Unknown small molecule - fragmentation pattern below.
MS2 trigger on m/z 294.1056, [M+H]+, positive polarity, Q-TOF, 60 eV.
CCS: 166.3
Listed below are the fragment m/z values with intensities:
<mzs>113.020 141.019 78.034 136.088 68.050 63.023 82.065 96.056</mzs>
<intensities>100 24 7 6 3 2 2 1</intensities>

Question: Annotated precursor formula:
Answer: C14H14F2N3O2+
Question: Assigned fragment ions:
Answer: 113.020 C6H3F2+
Question: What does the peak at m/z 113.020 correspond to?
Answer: C6H3F2+
Question: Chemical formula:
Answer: C14H13F2N3O2
Question: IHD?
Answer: 9
Question: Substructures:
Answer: ester, benzene ring, aryl fluoride
Question: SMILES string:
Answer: Cc1nnc(COC(=O)c2cc(F)cc(F)c2)n1C1CC1
